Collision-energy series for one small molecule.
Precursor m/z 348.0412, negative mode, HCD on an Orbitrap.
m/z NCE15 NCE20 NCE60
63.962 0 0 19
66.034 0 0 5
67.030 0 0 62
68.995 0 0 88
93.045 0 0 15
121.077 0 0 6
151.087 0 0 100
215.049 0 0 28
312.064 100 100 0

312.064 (C10H13F3N3O3S-) dominates at low energy and 151.087 (C8H11N2O-) at high energy.
Q: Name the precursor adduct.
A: [M+Cl]-
Q: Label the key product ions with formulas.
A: 312.064 C10H13F3N3O3S-, 215.049 C8H11N2O3S-, 151.087 C8H11N2O-, 93.045 C5H5N2-, 68.995 CF3-, 67.030 C3H3N2-, 63.962 O2S-
Q: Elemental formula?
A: C10H14F3N3O3S
Q: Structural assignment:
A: O=S(=O)(NCC(F)(F)F)c1cnn(C2CCOCC2)c1
